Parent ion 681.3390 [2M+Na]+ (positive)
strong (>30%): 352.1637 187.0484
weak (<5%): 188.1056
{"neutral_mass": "329.1739", "formula": "C18H23N3O3", "smiles": "O=c1c(NC(=O)N2CCC(C)CC2c2ccco2)c(C)ccn1C", "instrument": "Bruker timsTOF Pro 2", "collision_energy": "40 eV", "ccs": "255.0"}
